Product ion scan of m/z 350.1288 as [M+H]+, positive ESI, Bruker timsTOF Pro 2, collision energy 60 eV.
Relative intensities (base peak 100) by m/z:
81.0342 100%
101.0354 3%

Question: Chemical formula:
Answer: C15H19N5O3S
Question: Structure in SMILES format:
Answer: C1CCC(NC(=O)NC(=O)CSc2nncn2Cc2ccco2)C1
